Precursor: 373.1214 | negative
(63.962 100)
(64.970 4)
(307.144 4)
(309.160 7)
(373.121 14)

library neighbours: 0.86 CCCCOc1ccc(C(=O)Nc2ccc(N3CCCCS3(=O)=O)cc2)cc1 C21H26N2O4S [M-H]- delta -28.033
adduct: [M-H]-
candidate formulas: C13H23N6O3PS (-0.9 ppm), C19H22N2O4S (-3.6 ppm), C11H24ClFN6O3S (-4.4 ppm); 55 CHNOPSFCl formulas within 5 ppm
formula: C19H22N2O4S
fragments: 309.160 C19H21N2O2-; 307.144 C19H19N2O2-; 63.962 O2S-
smiles: CCOc1ccc(CC(=O)Nc2ccc(N3CCCS3(=O)=O)cc2)cc1
instrument: Orbitrap ID-X
collision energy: NCE 15
